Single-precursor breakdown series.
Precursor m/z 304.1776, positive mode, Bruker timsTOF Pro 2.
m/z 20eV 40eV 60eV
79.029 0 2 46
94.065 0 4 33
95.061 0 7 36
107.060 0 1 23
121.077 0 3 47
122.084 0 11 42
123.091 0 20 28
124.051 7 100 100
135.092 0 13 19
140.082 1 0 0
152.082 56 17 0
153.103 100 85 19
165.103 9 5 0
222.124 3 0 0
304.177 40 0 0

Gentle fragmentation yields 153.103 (C8H13N2O+) as the main ion, while stronger fragmentation makes 124.051 (C5H6N3O+) the main ion.
Identify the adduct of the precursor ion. [M+H]+
Fragment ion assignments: 153.103 C8H13N2O+, 152.082 C7H10N3O+, 135.092 C8H11N2+, 124.051 C5H6N3O+, 123.091 C7H11N2+, 122.084 C7H10N2+, 121.077 C7H9N2+, 107.060 C6H7N2+
Which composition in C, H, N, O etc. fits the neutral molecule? C15H21N5O2
Inferred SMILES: CCOc1cc(NCC2CCOC2c2ccnn2C)ncn1
